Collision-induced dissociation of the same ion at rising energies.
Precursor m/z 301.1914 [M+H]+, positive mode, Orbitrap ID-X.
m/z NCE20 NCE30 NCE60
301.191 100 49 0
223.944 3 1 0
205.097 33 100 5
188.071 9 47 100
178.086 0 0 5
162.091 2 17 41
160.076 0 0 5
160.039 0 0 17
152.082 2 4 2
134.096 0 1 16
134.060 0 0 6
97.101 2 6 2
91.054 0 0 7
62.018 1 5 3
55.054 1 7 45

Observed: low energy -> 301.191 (C18H25N2O2+) base peak; high energy -> 188.071 (C11H10NO2+) base peak.
{"fragments": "205.097 C11H13N2O2+, 188.071 C11H10NO2+, 162.091 C10H12NO+, 160.039 C9H6NO2+, 134.096 C9H12N+, 55.054 C4H7+", "formula": "C18H24N2O2", "smiles": "CCN1C(=O)Cc2cc(C(=O)NC3CCCCCC3)ccc21", "name": "N-CYCLOHEPTYL-1-ETHYL-2-OXO-2,3-DIHYDRO-1H-INDOLE-5-CARBOXAMIDE"}
